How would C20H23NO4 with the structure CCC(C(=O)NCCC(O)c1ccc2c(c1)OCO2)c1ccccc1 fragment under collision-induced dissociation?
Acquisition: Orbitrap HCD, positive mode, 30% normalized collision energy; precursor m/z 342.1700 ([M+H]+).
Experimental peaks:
**s (above 30% of base peak)** 163.1117 164.0706
**m (5-30%)** 107.0489 152.0706 192.0656 193.0735 286.1089
